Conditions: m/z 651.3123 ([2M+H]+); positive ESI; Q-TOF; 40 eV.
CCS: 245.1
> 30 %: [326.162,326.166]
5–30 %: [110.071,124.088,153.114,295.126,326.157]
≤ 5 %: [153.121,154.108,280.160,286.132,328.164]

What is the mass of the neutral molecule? 325.1539. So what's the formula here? C17H19N5O2. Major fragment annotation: 326.162 C17H20N5O2+; 153.114 C7H13N4+; 110.071 C5H8N3+. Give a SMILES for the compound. CN(Cc1nnc2n1CCC2)C(=O)C1CC(=O)Nc2ccccc21.
